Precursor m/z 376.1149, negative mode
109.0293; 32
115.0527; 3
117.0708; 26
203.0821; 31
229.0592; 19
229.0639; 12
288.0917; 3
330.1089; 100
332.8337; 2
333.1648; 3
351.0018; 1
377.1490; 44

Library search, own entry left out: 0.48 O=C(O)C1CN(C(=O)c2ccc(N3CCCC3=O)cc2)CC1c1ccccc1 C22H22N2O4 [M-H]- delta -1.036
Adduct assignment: [M+HCOO]-
Top-ranked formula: C16H17N3O5
What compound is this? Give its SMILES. CC(=O)N1CC(O)CC1c1nc(C2COc3ccccc3O2)no1
MS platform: Bruker timsTOF Pro 2
CE: stepped 20/40/60 eV
Collision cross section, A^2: 206.6
